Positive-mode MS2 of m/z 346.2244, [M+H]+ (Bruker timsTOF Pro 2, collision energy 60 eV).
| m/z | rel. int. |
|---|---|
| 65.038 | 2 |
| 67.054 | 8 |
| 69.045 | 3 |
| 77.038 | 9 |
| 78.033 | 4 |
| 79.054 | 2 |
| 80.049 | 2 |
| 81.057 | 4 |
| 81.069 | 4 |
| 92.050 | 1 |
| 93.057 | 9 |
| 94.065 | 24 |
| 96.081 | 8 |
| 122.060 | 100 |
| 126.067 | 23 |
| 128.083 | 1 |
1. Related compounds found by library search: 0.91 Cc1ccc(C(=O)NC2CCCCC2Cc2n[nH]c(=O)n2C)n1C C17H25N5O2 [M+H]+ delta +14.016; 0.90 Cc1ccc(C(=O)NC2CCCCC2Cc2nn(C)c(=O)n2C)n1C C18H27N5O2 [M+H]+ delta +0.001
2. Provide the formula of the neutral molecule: C18H27N5O2
3. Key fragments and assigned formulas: 126.067 C5H8N3O+; 122.060 C7H8NO+; 94.065 C6H8N+; 93.057 C6H7N+; 77.038 C6H5+
4. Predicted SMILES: Cc1ccn(C)c1C(=O)NC1CCCCC1Cc1nn(C)c(=O)n1C
